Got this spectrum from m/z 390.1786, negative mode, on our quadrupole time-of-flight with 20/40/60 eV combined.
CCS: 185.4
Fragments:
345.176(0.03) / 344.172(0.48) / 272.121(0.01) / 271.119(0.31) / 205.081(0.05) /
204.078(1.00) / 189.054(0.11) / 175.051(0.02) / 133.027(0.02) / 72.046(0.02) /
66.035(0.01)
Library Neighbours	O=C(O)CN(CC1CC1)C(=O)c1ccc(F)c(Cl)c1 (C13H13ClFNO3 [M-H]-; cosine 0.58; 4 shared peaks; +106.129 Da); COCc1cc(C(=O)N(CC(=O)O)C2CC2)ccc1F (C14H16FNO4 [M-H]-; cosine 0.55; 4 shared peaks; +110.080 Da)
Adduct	[M+HCOO]-
Neutral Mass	345.1801
Formula	C17H23N5O3
Precursor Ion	C18H24N5O5-
Fragments	344.172 C17H22N5O3-, 271.119 C14H15N4O2-, 204.078 C10H10N3O2-
Neutral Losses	CH2O2 (formic acid from the adduct) to 344.172
Smiles	CNC(=O)CC1(O)CCCN(C(=O)c2cnn(C)c2-n2cccc2)C1
Name	2-{3-hydroxy-1-[1-methyl-5-(1H-pyrrol-1-yl)-1H-pyrazole-4-carbonyl]piperidin-3-yl}-N-methylacetamide
